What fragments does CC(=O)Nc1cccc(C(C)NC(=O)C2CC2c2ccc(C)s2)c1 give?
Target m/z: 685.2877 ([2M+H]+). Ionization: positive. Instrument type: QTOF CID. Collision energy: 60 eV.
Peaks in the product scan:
120.0822 275 C8H10N+
137.0428 173 C8H9S+
144.0811 80 C10H10N+
147.0275 73 C9H7S+
158.0965 44 C11H12N+
162.0921 999 C10H12NO+
165.0378 200 C9H9OS+
CCS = 241.3
